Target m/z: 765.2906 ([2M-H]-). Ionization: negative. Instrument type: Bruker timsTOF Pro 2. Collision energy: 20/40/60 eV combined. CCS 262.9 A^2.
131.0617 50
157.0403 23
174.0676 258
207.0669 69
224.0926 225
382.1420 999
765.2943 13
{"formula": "C20H21N3O5", "smiles": "COc1ccc(C(CC(=O)O)NC(=O)Cc2n[nH]c3ccccc23)cc1OC"}
